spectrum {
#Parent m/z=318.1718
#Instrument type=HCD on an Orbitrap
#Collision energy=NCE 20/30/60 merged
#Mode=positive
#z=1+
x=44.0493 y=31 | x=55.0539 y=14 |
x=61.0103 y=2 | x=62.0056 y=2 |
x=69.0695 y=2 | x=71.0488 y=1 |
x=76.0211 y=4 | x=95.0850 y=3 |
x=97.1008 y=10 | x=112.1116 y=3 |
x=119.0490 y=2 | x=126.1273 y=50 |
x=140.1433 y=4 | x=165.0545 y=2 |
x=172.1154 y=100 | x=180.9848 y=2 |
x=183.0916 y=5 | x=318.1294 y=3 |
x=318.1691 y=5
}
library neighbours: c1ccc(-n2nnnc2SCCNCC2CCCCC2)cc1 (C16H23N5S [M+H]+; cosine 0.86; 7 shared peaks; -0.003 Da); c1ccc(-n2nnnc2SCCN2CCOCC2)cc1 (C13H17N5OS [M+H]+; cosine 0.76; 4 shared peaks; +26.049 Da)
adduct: [M+NH4]+
neutral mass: 300.1386
candidate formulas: C19H16N4 (+1.6 ppm), C16H17FN4O (-2.2 ppm), C8H19ClF2N8 (-3.2 ppm), C13H26F2OS2 (-4.5 ppm); 17 CHNOPSFCl formulas within 5 ppm
formula: C16H17FN4O
smiles: Cc1nnc(OC(C)C)c2nn(-c3ccccc3F)c(C)c12
